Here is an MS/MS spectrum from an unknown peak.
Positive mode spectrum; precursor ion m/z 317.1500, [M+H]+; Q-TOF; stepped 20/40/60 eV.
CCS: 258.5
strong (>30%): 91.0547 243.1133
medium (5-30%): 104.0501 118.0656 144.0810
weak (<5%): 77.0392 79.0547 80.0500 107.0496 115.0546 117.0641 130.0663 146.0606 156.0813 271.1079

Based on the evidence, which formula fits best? C17H20N2O4
Elucidated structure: C1C(c2cc(CO)on2)CN1C(=O)C(OCC)c1ccccc1
